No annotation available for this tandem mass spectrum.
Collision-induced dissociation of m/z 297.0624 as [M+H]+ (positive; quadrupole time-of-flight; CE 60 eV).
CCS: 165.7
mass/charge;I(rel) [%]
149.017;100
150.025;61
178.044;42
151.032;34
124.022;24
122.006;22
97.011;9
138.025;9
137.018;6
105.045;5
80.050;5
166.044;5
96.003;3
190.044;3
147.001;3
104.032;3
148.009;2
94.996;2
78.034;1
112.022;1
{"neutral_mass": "296.0543", "precursor_ion": "C12H11F2N4OS+", "formula": "C12H10F2N4OS", "groups": "thiophene, pyrimidine", "smiles": "Cc1csc2ncnc(NCc3cc(C(F)F)on3)c12"}
